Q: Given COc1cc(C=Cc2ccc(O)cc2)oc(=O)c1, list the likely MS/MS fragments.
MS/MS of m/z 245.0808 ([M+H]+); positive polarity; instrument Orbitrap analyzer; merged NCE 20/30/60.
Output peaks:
over 30% at m/z 245.0807,147.0438,217.0858.
5 to 30% at m/z 119.0489,157.0646,91.0539,128.0618,68.9968,185.0595,139.0541,195.0439,202.0623,115.0540,199.0751,184.0519,129.0697.
up to 5% at m/z 189.0908,145.0647,156.0569,171.0437.
